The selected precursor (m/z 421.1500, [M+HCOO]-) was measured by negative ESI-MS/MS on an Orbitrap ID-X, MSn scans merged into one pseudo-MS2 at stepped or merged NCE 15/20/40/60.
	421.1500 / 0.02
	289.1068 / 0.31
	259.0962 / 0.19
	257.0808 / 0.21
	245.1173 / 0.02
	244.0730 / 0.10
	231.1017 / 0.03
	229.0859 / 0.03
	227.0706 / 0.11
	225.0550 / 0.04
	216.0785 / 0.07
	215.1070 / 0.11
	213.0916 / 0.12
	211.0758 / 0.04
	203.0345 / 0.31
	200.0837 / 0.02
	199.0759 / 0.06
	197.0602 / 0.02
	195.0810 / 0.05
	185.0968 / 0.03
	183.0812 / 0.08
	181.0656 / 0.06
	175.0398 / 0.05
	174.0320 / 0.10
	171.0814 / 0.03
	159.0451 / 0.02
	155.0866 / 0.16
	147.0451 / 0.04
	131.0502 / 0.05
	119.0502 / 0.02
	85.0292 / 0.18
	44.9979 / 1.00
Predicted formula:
C20H24O7
SMILES:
O=C1OC2C=C(CO)CCC=C(C=O)C(OC(=O)C(=C)C)C(OC)C2C1=C
